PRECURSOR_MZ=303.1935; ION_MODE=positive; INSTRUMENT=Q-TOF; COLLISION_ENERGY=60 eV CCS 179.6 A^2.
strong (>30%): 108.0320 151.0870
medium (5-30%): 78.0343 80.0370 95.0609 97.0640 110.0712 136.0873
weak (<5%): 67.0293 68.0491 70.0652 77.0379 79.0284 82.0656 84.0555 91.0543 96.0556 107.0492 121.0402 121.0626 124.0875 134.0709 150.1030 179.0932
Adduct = [M+H]+
Candidate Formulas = C15H22N6O (+2.4 ppm), C14H27ClN4O (-3.7 ppm), C10H22F4N6 (+6.7 ppm); 16 CHNOPSFCl formulas within 10 ppm
Formula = C15H22N6O
Name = N-{3-methyl-5H,6H,7H,8H-[1,2,4]triazolo[4,3-a]pyridin-6-yl}-3-(2-methylpropyl)-1H-pyrazole-5-carboxamide
Smiles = Cc1nnc2n1CC(NC(=O)c1cc(CC(C)C)n[nH]1)CC2
